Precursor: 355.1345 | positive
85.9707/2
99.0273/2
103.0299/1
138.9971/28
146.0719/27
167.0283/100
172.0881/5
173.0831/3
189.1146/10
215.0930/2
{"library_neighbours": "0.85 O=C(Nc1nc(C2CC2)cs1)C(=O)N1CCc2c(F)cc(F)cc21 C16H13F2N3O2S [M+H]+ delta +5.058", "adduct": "[M+H]+", "formula": "C17H18N6OS", "precursor_ion": "C17H19N6OS+", "smiles": "N#Cc1ccc(N2CCN(C(=O)Nc3nc(C4CC4)cs3)CC2)nc1", "instrument": "Bruker timsTOF Pro 2", "collision_energy": "40 eV", "ccs": "182.1"}
